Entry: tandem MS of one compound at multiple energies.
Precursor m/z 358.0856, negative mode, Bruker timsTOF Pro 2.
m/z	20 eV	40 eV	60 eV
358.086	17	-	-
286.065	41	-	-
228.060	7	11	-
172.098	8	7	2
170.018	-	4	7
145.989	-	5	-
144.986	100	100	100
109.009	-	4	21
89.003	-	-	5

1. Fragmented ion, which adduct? [M-H]-
2. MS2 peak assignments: 286.065 C13H14ClFNO3-; 228.060 C11H12ClFNO-; 144.986 C6H3ClFO-
3. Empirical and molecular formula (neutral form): C16H19ClFNO5
4. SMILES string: O(CC(=O)N(CCC(=O)O)C1CCOCC1)c1ccc(F)c(Cl)c1
